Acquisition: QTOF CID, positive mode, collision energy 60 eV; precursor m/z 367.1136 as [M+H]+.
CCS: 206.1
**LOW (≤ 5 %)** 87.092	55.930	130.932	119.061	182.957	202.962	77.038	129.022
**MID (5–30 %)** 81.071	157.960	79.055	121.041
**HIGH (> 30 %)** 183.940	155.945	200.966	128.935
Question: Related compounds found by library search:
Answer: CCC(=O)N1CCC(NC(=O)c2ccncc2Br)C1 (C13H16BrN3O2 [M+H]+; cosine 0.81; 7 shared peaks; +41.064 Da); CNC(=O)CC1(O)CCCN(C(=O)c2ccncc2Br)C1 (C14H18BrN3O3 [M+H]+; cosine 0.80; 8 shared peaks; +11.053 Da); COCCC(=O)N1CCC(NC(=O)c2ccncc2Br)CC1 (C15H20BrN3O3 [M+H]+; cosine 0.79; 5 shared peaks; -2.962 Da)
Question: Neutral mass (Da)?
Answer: 366.1055
Question: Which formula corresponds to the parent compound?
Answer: C16H23BrN4O
Question: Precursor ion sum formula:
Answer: C16H24BrN4O+
Question: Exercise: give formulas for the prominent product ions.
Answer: 200.966 C6H6BrN2O+, 183.940 C6H3BrNO+, 155.945 C5H3BrN+
Question: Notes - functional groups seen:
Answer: amide, secondary amine, tertiary amine, pyridine, piperazine, aryl bromide
Question: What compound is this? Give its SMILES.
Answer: C1CNCCN1C1CCC(NC(=O)c2ccncc2Br)CC1
